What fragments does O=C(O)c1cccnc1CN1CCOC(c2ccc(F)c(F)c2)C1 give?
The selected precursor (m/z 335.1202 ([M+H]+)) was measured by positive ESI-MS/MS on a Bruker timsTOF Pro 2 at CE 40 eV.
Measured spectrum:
212.0890 / 180 (C11H12F2NO+), 199.0810 / 169 (C10H11F2NO+), 179.0827 / 291, 168.0629 / 999 (C9H8F2N+), 161.0722 / 233, 136.0401 / 378, 120.0452 / 192, 92.0503 / 169
CCS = 176.8
